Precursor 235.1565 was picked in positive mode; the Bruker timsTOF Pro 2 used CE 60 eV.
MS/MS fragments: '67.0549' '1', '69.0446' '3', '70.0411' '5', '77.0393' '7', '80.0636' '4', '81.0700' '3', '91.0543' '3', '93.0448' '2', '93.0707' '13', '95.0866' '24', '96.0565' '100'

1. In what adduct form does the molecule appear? [M+H-H2O]+
2. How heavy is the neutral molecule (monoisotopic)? 252.1586
3. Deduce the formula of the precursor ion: C12H19N4O+
4. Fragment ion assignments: 96.0565 C4H6N3+, 95.0866 C7H11+, 93.0707 C7H9+
5. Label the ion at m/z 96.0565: C4H6N3+
6. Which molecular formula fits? C12H20N4O2
7. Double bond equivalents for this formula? 5
8. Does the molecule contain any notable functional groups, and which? amide; alcohol
9. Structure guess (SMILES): C1CCCCC1(O)CC(=O)NC(C)c1nc[nH]n1
10. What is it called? 2-(1-hydroxycyclohexyl)-N-[1-(1H-1,2,4-triazol-3-yl)ethyl]acetamide
